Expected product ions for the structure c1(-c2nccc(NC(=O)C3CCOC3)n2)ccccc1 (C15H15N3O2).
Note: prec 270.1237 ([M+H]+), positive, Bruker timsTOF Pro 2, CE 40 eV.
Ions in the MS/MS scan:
104.0496,7; 155.0608,9; 172.0874,100
Collision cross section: 164.3
